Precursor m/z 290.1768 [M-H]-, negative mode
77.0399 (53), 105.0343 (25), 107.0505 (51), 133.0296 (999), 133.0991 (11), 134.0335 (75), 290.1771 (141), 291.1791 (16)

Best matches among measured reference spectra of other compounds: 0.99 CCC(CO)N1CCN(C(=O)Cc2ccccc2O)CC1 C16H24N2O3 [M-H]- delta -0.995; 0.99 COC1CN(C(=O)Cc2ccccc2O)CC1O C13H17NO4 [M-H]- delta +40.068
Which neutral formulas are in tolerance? C14H26FNO4 (-1.8 ppm), C17H25NO3 (+2.2 ppm), C15H27F2NS (+2.9 ppm), C12H26ClN5O (+5.1 ppm), C15H22FN5 (-6.3 ppm); 9 CHNOPSFCl formulas within 10 ppm
From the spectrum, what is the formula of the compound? C17H25NO3
What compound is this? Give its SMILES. O=C(Cc1ccccc1O)N(CCO)CC1CCCCC1
Instrument: Bruker timsTOF Pro 2
Collision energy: 20/40/60 eV combined
Collision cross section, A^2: 172.0
